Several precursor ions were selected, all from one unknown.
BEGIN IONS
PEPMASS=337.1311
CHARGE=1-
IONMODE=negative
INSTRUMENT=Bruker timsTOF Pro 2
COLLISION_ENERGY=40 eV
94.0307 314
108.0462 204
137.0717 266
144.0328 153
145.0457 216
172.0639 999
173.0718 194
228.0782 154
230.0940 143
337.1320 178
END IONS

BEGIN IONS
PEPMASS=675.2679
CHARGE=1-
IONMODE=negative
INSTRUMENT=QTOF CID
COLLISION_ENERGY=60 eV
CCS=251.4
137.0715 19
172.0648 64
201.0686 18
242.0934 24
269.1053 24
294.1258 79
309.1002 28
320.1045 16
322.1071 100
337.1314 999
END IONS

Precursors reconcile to 338.1384 from 337.1311 as [M-H]-; 338.1376 from 675.2679 as [2M-H]-.
FORMULA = C18H18N4O3
FRAGMENTS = from the [2M-H]- precursor, 337.1314 C18H17N4O3-
SMILES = CN(Cc1cccc(=O)[nH]1)C(=O)c1ccc2c(c1)[nH]c(=O)n2C1CC1
